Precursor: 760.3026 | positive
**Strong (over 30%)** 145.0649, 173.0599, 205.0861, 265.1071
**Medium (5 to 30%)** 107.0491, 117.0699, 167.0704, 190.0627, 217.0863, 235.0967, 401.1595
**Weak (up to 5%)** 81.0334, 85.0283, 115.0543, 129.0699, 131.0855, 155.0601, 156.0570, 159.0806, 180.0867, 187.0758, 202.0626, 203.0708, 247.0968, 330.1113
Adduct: [M+NH4]+
Formula: C34H46O18
Fragments: 265.1071 C14H17O5+, 235.0967 C13H15O4+, 217.0863 C13H13O3+, 205.0861 C12H13O3+, 190.0627 C11H10O3+, 173.0599 C11H9O2+, 167.0704 C9H11O3+, 145.0649 C10H9O+
Rdbe: 12
Np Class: Shikimates and Phenylpropanoids / Lignans
Smiles: OC1C(O)C(CO)OC(Oc2c(OC)cc(C3OCC4C(c5cc(OC)c(OC6OC(CO)C(O)C(O)C6O)c(OC)c5)OCC34)cc2OC)C1O
Name: Liriodendrin
Reported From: Eleutherococcus senticosus, Viscum album, Kalopanax septemlobus, Sargentodoxa cuneata and others
Instrument: Orbitrap ID-X
Collision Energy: NCE 15/20/60 merged
